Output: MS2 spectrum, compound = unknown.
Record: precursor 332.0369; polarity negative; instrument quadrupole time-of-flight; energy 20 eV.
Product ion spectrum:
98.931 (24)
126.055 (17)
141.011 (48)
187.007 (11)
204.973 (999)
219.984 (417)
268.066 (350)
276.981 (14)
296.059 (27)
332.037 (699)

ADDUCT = [M-H]-
PRECURSOR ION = C13H15ClNO5S-
FORMULA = C13H16ClNO5S
RDBE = 6
SMILES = C=C(C)CC(NS(=O)(=O)c1ccc(OC)cc1Cl)C(=O)O
